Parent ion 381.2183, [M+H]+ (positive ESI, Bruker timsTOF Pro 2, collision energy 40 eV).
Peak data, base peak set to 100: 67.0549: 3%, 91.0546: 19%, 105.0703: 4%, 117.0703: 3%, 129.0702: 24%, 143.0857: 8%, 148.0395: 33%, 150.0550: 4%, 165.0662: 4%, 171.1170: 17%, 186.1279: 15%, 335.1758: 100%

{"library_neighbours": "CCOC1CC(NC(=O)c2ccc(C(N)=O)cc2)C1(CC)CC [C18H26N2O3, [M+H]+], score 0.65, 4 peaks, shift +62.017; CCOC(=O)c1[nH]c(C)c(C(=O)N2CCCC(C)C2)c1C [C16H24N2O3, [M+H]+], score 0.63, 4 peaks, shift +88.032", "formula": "C23H28N2O3", "diagnostic_ions": "91.0546 = benzyl/tropylium", "smiles": "CCOC(=O)c1[nH]c(C)c(C(=O)N2C3CCC2CC(c2ccccc2)C3)c1C"}
